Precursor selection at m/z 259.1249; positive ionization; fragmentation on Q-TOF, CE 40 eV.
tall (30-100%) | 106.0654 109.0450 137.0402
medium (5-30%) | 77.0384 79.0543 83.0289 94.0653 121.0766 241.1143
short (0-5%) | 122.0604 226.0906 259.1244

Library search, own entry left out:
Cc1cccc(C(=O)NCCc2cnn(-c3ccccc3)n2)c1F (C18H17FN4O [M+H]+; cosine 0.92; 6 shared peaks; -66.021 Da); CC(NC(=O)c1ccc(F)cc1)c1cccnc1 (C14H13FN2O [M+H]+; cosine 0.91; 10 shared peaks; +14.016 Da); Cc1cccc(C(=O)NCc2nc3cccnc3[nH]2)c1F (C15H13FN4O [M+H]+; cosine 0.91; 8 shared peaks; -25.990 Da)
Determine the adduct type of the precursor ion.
[M+H]+
State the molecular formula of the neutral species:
C15H15FN2O
Top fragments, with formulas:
137.0402 C8H6FO+, 109.0450 C7H6F+, 106.0654 C7H8N+
Substructure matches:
amide; benzene ring; pyridine; aryl fluoride
Structure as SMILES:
Cc1ccc(CNC(=O)c2ccc(C)c(F)c2)cn1
